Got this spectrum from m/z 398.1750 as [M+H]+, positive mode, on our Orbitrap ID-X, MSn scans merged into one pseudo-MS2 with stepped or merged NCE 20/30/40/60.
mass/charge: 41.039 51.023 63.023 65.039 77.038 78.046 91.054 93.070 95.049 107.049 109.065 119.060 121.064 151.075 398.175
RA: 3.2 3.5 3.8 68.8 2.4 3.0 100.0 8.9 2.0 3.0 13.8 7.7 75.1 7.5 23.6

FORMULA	C26H23NO3
SMILES	COc1ccccc1Cn1cc(C(=O)c2ccc(C)c(C)c2)c(=O)c2ccccc21
